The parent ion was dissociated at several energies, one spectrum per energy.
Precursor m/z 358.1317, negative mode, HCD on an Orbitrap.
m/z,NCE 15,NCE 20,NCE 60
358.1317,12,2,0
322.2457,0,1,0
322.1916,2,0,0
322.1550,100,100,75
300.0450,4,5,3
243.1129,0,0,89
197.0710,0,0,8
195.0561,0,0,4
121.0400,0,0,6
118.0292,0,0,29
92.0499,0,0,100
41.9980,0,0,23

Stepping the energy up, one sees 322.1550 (C19H20N3O2-) lose its lead to 92.0499 (C6H6N-).
Adduct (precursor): [M+Cl]-. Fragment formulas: 322.1550 C19H20N3O2-, 243.1129 C14H15N2O2-, 118.0292 C7H4NO-, 92.0499 C6H6N-, 41.9980 CNO-. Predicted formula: C19H21N3O2. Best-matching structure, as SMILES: c1(C(=O)Nc2cccc(C(=O)NC3CCCCC3)c2)cccnc1.
